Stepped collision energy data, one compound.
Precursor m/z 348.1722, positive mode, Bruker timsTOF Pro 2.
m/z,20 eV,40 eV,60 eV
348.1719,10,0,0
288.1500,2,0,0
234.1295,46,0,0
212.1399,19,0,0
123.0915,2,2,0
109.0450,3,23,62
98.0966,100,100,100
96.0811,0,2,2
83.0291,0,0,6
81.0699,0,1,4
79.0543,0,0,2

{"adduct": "[M+H]+", "fragments": "234.1295 C14H17FNO+; 212.1399 C10H18N3O2+; 109.0450 C7H6F+; 98.0966 C6H12N+", "formula": "C18H22FN3O3", "smiles": "COCc1nc(C2CCCCCN2C(=O)Cc2ccccc2F)no1"}
